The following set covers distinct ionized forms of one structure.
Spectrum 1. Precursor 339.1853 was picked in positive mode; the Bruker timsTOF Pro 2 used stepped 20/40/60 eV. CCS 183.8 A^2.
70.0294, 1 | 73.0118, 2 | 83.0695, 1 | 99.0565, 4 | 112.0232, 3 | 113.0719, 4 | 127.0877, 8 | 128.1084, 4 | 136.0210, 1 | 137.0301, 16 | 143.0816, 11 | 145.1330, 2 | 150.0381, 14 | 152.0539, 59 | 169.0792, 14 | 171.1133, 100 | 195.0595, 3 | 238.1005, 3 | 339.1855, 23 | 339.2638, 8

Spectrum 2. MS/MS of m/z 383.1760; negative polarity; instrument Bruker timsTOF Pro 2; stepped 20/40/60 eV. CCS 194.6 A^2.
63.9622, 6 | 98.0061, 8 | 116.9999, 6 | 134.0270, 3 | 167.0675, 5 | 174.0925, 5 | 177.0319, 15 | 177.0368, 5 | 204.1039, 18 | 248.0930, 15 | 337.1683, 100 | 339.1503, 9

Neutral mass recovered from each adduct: 338.1780 from 339.1853 as [M+H]+, 338.1778 from 383.1760 as [M+HCOO]-.
Identify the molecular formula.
C16H26N4O2S
Can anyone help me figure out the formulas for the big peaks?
from the [M+HCOO]- precursor, 337.1683 C16H25N4O2S-, 98.0061 C4H4NS-
Please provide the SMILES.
Cc1cnc(C(NC(=O)NCCN2CCCOCC2)C2CC2)s1
